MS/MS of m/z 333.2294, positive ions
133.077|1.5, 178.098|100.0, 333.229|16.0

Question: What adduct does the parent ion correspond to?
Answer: [M+H]+
Question: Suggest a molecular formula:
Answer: C18H28N4O2
Question: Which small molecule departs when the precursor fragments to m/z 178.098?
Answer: C9H17NO
Question: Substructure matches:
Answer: amide; pyrazole
Question: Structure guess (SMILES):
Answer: CC(C)CC1(C(=O)NC2CCCc3cn(CC(N)=O)nc32)CCC1
Question: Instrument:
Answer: Bruker timsTOF Pro 2
Question: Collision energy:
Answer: 20 eV
Question: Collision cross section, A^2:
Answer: 181.8
